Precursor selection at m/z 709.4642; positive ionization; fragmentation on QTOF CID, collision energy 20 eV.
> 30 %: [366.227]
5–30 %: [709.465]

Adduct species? [2M+Na]+. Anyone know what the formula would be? C19H29N5O. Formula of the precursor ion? C38H58N10NaO2+.
